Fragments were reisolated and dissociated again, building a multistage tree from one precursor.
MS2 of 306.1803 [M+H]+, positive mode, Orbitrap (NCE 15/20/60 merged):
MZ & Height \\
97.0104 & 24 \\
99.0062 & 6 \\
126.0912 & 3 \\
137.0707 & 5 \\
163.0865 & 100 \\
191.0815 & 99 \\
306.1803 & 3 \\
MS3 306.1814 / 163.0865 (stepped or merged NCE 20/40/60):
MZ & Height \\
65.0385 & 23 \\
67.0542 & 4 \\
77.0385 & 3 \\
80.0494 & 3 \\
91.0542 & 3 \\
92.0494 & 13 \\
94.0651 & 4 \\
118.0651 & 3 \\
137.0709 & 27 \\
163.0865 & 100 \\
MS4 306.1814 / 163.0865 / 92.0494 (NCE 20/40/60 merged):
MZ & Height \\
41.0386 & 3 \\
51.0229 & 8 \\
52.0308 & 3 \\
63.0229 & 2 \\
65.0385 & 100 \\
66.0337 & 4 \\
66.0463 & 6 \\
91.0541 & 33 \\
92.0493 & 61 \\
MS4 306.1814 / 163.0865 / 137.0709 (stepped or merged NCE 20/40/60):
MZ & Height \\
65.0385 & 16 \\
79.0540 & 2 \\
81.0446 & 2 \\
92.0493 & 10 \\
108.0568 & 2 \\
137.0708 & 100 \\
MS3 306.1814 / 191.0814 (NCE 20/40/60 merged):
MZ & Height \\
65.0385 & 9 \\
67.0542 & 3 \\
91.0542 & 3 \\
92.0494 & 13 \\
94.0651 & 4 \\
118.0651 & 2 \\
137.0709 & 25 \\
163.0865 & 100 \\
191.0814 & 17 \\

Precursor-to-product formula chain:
C16H24N3O3+, minus C7H13NO2 gives C9H11N2O+, minus C3H5NO gives C6H6N+
C16H24N3O3+, minus C7H13NO2 gives C9H11N2O+, minus C2H2 gives C7H9N2O+
C16H24N3O3+, minus C6H13NO gives C10H11N2O2+
FORMULA: C16H23N3O3
SMILES: CC(C(=O)NCC1CCOCC1)n1nc2c(cc1=O)CCC2
